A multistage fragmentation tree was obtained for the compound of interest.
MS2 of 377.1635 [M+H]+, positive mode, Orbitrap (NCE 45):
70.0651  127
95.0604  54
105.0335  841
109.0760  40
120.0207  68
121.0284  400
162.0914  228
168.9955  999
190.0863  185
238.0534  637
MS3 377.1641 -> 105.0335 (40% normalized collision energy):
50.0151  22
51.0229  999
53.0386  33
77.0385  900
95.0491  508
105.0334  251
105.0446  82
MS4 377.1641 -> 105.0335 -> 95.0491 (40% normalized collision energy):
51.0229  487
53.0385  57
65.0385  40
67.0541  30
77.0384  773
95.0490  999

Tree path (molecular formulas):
C18H25N4O3S+ -(C11H20N4O2S)-> C7H5O+
Formula	C18H24N4O3S
Smiles	Cn1cc(CCCNC(=O)c2cccc(S(=O)(=O)N3CCCC3)c2)cn1
